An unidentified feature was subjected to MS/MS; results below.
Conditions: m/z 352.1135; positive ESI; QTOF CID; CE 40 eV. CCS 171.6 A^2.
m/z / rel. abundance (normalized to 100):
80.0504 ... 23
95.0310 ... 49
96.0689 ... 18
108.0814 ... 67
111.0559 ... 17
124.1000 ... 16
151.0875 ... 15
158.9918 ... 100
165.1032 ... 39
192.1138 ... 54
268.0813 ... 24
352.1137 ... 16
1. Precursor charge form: [M+H]+
2. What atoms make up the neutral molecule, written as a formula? C16H18FN3O3S
3. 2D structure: Cc1noc(C23CCCC2CN(S(=O)(=O)c2ccccc2F)C3)n1
